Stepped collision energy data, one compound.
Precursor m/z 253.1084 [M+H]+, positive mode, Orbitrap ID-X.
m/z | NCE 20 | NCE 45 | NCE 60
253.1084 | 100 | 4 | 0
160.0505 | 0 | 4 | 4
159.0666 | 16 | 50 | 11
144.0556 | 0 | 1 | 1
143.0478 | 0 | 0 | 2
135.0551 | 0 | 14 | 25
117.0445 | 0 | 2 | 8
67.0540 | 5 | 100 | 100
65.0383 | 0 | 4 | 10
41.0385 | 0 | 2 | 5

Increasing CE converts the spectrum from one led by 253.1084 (C14H13N4O+) to one led by 67.0540 (C5H7+).
Base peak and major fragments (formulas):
159.0666 C8H7N4+, 135.0551 C7H7N2O+, 67.0540 C5H7+
Candidate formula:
C14H12N4O
Propose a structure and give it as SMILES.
C1=CCC(c2nc(-c3nccc4[nH]ccc34)no2)C1
